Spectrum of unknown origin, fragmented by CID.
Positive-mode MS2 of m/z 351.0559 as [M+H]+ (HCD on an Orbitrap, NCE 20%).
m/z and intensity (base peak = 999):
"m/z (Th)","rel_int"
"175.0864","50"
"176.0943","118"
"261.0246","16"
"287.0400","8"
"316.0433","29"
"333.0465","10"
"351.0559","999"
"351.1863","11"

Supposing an [M+H]+ ion, M works out to 351.0559 - 1.0073 = 350.0486 Da.
formula_candidates=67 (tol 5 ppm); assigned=C16H15ClN2O3S; error=-1.6 ppm; rdbe=10
Annotated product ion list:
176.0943 C10H12N2O+, loss of C6H4ClO2S
175.0864 C10H11N2O+, loss of C6H5ClO2S
The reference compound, O=C1CCCN1c1cccc(NS(=O)(=O)c2cccc(Cl)c2)c1, has the formula C16H15ClN2O3S.
Some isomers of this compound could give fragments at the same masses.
